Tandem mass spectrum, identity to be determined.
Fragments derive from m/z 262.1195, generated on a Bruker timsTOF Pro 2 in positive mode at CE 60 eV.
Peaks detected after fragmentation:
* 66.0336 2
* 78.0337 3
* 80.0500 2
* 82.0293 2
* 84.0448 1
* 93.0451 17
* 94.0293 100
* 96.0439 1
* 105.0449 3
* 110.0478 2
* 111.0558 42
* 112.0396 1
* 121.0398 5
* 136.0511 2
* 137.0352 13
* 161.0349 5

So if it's [M+H]+, the molecule itself is 262.1195 - 1.0073 = 261.1122 Da.
Searched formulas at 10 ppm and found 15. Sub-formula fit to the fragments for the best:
C10H16FN3O4 -1.0 ppm, 86%
C13H15N3O3 +3.4 ppm, 100%
C8H16ClN7O +6.7 ppm, 95%
C7H16N7O2P +7.3 ppm, 100%
C10H19N3O3S -9.5 ppm, 86%
Fragment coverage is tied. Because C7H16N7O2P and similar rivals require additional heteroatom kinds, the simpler C13H15N3O3 is chosen (+3.4 ppm; RDBE 8).
Fragment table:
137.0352 C6H5N2O2+, loss of C7H11NO
121.0398 C6H5N2O+, loss of C7H11NO2
111.0558 C5H7N2O+, loss of C8H9NO2
105.0449 C6H5N2+, loss of C7H11NO3
94.0293 C5H4NO+, loss of C8H12N2O2
93.0451 C5H5N2+, loss of C8H11NO3
Interpreted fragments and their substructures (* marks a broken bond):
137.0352 *C(=O)Nc1ncccc1O
121.0398 *C(=O)Nc1ncccc1*
111.0558 *Nc1ncccc1O
94.0293 *c1ncccc1O
Formula C13H15N3O3 - structure CCC(C)c1cc(C(=O)Nc2ncccc2O)on1.
No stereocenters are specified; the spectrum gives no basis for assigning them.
